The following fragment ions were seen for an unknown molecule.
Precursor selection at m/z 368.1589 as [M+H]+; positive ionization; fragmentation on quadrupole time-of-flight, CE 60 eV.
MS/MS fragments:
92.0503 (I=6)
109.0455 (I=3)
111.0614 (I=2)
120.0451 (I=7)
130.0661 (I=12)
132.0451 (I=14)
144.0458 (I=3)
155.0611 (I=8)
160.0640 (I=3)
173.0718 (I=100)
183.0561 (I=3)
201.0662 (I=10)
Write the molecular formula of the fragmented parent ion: C18H21F3N3O2+. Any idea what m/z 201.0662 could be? C11H9N2O2+. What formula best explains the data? C18H20F3N3O2. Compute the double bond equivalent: 9. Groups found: amide; benzene ring; pyrimidine; trifluoromethyl. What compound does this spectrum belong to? 3-(4-oxo-3,4-dihydroquinazolin-2-yl)-N-[3-(trifluoromethyl)cyclohexyl]propanamide. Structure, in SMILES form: C1(NC(=O)CCc2nc3ccccc3c(=O)[nH]2)CCCC(C(F)(F)F)C1.
